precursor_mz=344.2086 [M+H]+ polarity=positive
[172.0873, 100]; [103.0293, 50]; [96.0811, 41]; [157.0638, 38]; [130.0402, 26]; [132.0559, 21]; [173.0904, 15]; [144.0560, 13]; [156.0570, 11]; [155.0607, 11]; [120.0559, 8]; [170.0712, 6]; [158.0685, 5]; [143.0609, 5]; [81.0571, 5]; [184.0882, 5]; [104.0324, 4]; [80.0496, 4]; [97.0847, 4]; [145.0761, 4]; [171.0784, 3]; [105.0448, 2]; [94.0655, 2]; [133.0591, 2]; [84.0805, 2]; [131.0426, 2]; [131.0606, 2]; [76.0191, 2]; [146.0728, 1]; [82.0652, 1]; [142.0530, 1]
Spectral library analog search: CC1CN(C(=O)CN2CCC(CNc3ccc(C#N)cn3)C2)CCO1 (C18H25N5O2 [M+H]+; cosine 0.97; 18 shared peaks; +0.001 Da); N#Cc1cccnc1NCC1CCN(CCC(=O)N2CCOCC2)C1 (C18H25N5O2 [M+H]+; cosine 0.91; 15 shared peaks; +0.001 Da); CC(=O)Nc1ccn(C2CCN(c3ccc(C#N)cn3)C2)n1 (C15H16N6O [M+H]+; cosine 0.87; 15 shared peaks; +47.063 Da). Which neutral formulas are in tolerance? C18H25N5O2 (+1.5 ppm), C10H29N7O4S (+3.4 ppm), C13H26ClN9 (+3.9 ppm), C17H29NO6 (+5.3 ppm), C16H24F3N5 (+8.6 ppm); 29 CHNOPSFCl formulas within 10 ppm. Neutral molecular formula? C18H25N5O2. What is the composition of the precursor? C18H26N5O2+. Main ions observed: 172.0873 C10H10N3+; 156.0570 C9H6N3+; 155.0607 C10H7N2+; 144.0560 C8H6N3+; 132.0559 C7H6N3+; 130.0402 C7H4N3+; 103.0293 C6H3N2+; 96.0811 C6H10N+. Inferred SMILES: N#Cc1ccc(NCC2CCN(CCC(=O)N3CCOCC3)C2)nc1. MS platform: Bruker timsTOF Pro 2. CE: 60 eV. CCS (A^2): 181.8.
